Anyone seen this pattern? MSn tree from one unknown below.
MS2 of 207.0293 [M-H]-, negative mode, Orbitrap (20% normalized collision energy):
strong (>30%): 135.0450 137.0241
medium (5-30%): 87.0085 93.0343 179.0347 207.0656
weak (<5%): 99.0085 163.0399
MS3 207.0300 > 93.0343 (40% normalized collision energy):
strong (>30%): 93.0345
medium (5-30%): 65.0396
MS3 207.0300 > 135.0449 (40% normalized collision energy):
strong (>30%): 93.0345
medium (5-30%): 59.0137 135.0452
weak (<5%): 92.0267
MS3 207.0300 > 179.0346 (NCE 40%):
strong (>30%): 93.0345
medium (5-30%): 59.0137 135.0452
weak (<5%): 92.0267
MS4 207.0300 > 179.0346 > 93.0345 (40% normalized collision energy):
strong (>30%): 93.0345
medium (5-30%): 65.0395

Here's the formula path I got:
C10H7O5- -(C4H2O4)-> C6H5O-
C10H7O5- -(C2O3)-> C8H7O2-
C10H7O5- -(CO)-> C9H7O4- -(C3H2O3)-> C6H5O-
FORMULA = C10H8O5
CLASS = Benzene and substituted derivatives / Phenoxyacetic acid derivatives
NP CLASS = Shikimates and Phenylpropanoids; Phenolic acids (C6-C1)
SMILES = c1(C(=O)O)cccc(OC(=C)C(=O)O)c1
NAME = 3-[(1-Carboxyvinyl)oxy]benzoic acid
